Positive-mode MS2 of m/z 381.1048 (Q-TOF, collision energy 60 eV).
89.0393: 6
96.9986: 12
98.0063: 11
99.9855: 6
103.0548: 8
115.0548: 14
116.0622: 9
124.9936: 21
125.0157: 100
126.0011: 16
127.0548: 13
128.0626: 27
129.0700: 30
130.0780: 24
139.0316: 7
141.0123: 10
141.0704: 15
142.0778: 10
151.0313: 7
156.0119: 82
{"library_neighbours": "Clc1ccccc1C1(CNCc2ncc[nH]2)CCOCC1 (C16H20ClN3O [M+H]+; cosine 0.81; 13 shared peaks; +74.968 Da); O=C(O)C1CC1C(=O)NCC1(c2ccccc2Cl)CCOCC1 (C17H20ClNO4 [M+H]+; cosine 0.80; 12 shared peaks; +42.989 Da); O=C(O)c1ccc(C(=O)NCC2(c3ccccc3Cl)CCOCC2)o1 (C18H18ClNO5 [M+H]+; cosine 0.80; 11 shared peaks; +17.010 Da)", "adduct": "[M+H]+", "neutral_mass": "380.0961", "candidate_formulas": "C17H13FN8S (+1.9 ppm), C10H17ClF4N6O3 (-3.0 ppm), C18H21ClN2O3S (+3.6 ppm), C10H16F4N4O7 (+5.3 ppm); 166 CHNOPSFCl formulas within 10 ppm", "formula": "C18H21ClN2O3S", "smiles": "COCc1nc(C(=O)NCC2(c3cccc(Cl)c3)CCOCC2)cs1"}
